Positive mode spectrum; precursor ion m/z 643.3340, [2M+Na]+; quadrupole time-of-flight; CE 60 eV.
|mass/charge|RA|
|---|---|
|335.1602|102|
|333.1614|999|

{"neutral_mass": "310.1715", "formula": "C16H26N2O2S", "precursor_ion": "C32H52N4NaO4S2+"}
